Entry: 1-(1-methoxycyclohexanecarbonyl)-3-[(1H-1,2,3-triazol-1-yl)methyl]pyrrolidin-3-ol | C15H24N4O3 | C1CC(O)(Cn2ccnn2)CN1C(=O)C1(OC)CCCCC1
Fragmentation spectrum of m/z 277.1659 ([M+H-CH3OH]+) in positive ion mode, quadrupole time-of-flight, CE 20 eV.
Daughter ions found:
HIGH, above 30% of base peak | 109.0652 [C7H9O+] 169.1093 [C7H13N4O+]
MID, 5-30% | 277.1671 [C14H21N4O2+] 81.0694 [C6H9+] 82.0651 [C5H8N+]
CCS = 162.9
